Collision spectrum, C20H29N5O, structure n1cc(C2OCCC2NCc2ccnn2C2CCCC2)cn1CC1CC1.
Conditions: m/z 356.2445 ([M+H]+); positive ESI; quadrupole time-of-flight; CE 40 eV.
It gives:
• MZ = 81.0448 intensity = 61 ion = C4H5N2+
• MZ = 119.0609 intensity = 32 ion = C7H7N2+
• MZ = 121.0762 intensity = 35 ion = C7H9N2+
• MZ = 135.0919 intensity = 63 ion = C8H11N2+
• MZ = 136.0890 intensity = 47 ion = C7H10N3+
• MZ = 148.0879 intensity = 75 ion = C8H10N3+
• MZ = 149.1074 intensity = 40 ion = C9H13N2+
• MZ = 163.0869 intensity = 40 ion = C9H11N2O+
• MZ = 166.0982 intensity = 73 ion = C8H12N3O+
• MZ = 171.1135 intensity = 72
• MZ = 177.1268 intensity = 54
• MZ = 178.1344 intensity = 44 ion = C10H16N3+
• MZ = 189.1226 intensity = 85
• MZ = 190.1329 intensity = 38 ion = C11H16N3+
• MZ = 199.0983 intensity = 63
• MZ = 207.1375 intensity = 37 ion = C11H17N3O+
• MZ = 215.1299 intensity = 38
• MZ = 234.1608 intensity = 100 ion = C13H20N3O+
• MZ = 241.1453 intensity = 40 ion = C14H17N4+
• MZ = 253.1451 intensity = 63 ion = C15H17N4+
CCS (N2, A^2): 196.6
